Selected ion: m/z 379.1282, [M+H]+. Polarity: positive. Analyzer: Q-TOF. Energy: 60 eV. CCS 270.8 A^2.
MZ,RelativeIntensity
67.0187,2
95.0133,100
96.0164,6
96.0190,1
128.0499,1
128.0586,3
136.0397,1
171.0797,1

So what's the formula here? C21H18N2O5. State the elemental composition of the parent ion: C21H19N2O5+. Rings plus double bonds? 14. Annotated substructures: amide, benzene ring, furan. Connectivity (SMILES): O=C(NC(Cc1ccccc1)C(=O)Nc1ccc2c(c1)OCO2)c1ccco1.
